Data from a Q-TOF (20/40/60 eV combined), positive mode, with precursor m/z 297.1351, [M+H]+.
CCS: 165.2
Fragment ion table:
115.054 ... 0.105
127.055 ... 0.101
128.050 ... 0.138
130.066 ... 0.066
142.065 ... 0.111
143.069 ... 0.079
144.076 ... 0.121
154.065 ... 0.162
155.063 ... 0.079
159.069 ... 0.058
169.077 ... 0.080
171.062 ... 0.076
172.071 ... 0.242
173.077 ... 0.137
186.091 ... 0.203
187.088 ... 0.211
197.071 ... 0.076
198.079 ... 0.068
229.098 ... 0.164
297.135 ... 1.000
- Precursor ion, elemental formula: C16H17N4O2+
- What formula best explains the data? C16H16N4O2
- Chemical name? N-[(2-methoxyquinolin-4-yl)methyl]-2-(1H-pyrazol-1-yl)acetamide
- Inferred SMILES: c1ccnn1CC(=O)NCc1cc(OC)nc2ccccc12
